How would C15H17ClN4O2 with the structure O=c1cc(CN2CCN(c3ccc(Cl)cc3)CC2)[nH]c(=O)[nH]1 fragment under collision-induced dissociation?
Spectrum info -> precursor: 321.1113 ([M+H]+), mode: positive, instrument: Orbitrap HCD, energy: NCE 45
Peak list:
**major, >30%** 154.042
**moderate, 5-30%** 70.065 / 119.073 / 151.050 / 166.042 / 194.060 / 196.076 / 209.084
